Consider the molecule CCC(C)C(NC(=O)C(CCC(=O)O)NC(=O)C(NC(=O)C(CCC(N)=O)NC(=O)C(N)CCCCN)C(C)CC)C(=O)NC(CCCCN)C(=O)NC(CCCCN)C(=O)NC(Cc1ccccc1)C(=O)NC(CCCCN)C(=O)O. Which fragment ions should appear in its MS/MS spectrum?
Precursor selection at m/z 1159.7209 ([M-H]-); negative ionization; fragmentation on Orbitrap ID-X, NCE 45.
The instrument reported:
Peak mz abundance
1 127.0510 294
2 128.0351 133
3 140.0716 126
4 144.1138 308
5 145.0978 555
6 179.1188 103
7 180.1028 120
8 222.1243 282
9 222.1607 301
10 223.1080 338
11 231.1490 184
12 240.1349 233
13 257.1287 112
14 257.1971 221
15 272.2083 266
16 350.2180 385
17 368.2289 1000
